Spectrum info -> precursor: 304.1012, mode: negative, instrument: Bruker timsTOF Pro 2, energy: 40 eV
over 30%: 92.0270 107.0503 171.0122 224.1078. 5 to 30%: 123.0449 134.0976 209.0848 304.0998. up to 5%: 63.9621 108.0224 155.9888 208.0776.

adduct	[M-H]-
formula	C16H19NO3S
name	N-(2-ethyl-6-methylphenyl)-3-methoxybenzene-1-sulfonamide
smiles	CCc1cccc(C)c1NS(=O)(=O)c1cccc(OC)c1
